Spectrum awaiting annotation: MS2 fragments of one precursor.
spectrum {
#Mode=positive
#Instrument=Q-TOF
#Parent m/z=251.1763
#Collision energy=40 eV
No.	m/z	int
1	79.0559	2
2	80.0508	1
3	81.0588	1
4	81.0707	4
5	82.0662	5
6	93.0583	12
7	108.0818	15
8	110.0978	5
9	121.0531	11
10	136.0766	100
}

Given [M+H]+, one obtains M = 251.1763 - 1.0073 = 250.1690 Da.
Entry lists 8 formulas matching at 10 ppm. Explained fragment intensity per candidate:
C14H22N2O2 +3.6 ppm, 100%
C9H23ClN6 +7.0 ppm, 71%
C7H19FN8O +9.7 ppm, 89%
Formula C14H22N2O2 matches the most product ion signal (+3.6 ppm, 5 rings plus double bonds).
MS2 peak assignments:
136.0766 C8H10NO+, loss of C6H13NO
121.0531 C7H7NO+, loss of C7H16NO
110.0978 C7H12N+, loss of C7H11NO2
108.0818 C7H10N+, loss of C7H13NO2
93.0583 C6H7N+, loss of C8H16NO2
82.0662 C5H8N+, loss of C9H15NO2
81.0707 C6H9+, loss of C8H14N2O2
Pieces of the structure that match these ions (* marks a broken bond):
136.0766 *C(=O)c1ccn(C)c1CC
110.0978 *c1ccn(C)c1CC
108.0818 *c1ccn(C)c1CC
82.0662 *NC1CCC(*)C1
Record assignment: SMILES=CCc1c(C(=O)NC2CCC(CO)C2)ccn1C; formula=C14H22N2O2
